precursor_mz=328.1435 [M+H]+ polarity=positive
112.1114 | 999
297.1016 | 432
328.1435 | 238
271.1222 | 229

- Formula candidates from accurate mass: C13H21N5O3S (-0.9 ppm), C11H23FN3O5P (+0.9 ppm), C13H18F5N3O (-2.4 ppm); 20 CHNOPSFCl formulas within 5 ppm
- Deduce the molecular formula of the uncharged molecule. C13H21N5O3S
- SMILES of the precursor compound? o1c(CN2CCC(C)CC2)nnc1SCC(=O)NC(=O)NC
- Name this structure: N-methyl-N'-[({5-[(4-methyl-1-piperidinyl)methyl]-1,3,4-oxadiazol-2-yl}sulfanyl)acetyl]urea
- Instrument: Orbitrap ID-X
- CE: 15% (normalized)
